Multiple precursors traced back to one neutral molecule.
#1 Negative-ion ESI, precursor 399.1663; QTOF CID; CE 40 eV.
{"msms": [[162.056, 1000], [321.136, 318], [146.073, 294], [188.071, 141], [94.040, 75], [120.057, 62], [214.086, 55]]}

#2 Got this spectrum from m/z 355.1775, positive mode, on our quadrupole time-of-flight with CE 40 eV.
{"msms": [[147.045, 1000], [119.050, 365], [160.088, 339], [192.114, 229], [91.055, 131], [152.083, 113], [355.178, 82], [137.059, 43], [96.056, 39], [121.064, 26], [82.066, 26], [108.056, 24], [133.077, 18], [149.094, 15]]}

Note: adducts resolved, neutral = 354.1681 from 399.1663 as [M+HCOO]-, 354.1702 from 355.1775 as [M+H]+.
{"formula": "C19H22N4O3", "fragments": "from the [M+HCOO]- precursor, 321.136 C18H17N4O2-, 188.071 C11H10NO2-, 162.056 C9H8NO2-, 146.073 C8H8N3-, 94.040 C4H4N3-", "smiles": "COC1CC(CNC(=O)c2ccc3c(c2)COC3)N(c2ccncn2)C1"}
